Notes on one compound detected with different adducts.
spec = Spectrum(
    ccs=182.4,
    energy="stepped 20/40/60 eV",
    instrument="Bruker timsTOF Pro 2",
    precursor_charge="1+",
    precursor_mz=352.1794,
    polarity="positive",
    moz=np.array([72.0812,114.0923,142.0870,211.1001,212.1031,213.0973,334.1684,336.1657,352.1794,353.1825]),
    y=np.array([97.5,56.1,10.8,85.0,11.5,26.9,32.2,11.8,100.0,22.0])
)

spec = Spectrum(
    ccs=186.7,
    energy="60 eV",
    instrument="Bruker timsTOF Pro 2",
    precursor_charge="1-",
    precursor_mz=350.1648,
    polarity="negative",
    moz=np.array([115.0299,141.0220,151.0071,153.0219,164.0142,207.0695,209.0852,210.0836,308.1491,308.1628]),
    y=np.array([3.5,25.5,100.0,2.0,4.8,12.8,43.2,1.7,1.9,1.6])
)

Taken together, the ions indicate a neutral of 351.1721 from 352.1794 as [M+H]+, 351.1721 from 350.1648 as [M-H]-.
1. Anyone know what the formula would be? C18H26ClN3O2
2. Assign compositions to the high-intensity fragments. from the [M+H]+ precursor, 334.1684 C18H25ClN3O+; 211.1001 C11H16ClN2+; 142.0870 C7H12NO2+; 114.0923 C6H12NO+; 72.0812 C4H10N+
3. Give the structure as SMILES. c1(N2CCCCC2)ccc(Cl)cc1NC(=O)C(NC(C)=O)C(C)C
